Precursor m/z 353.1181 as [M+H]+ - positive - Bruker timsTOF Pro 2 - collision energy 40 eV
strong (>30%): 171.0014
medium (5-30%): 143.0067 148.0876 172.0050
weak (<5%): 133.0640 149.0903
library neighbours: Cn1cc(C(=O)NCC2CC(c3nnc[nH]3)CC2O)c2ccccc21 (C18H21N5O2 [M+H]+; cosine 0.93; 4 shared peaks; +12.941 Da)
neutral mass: 352.1102
formula: C16H18ClFN4O2
fragments: 171.0014 C8H5ClFO+; 143.0067 C7H5ClF+
smiles: Cc1cc(C(=O)NCC2CC(c3nnc[nH]3)CC2O)c(Cl)cc1F
name: 2-chloro-4-fluoro-N-{[(1S,2S,4R)-2-hydroxy-4-(4H-1,2,4-triazol-3-yl)cyclopentyl]methyl}-5-methylbenzamide
